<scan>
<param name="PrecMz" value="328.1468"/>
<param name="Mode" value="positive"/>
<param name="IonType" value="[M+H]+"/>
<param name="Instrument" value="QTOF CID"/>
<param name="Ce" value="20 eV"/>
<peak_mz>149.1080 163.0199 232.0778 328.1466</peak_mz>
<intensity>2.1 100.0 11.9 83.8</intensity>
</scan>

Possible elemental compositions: C12H26ClN3O3S (+3.6 ppm), C18H18FN3O2 (+3.7 ppm), C15H22FN3O2S (-6.6 ppm), C23H18FN (-8.6 ppm); 41 CHNOPSFCl formulas within 10 ppm. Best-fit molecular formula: C18H18FN3O2. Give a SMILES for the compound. c1c(C2CCCN2C(=O)c2ccc(F)c3occc23)c(C)nn1C.
